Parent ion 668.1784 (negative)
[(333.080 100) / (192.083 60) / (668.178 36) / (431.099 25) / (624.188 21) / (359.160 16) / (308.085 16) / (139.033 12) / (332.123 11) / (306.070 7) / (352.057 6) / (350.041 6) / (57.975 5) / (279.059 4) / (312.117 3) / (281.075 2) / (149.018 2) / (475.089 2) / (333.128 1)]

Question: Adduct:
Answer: [M-H]-
Question: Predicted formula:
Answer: C35H32FN5O4S2
Question: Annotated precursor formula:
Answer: C35H31FN5O4S2-
Question: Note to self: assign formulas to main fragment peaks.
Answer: 624.188 C34H31FN5O2S2-, 192.083 C11H11FNO-, 139.033 C6H7N2S-
Question: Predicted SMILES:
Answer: CN(C)CC#Cc1ccc(OCCCc2sc(N3CCc4cccc(C(=O)Nc5nc6ccccc6s5)c4C3)nc2C(=O)O)c(F)c1
Question: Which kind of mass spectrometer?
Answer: Orbitrap ID-X
Question: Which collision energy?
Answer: NCE 20%
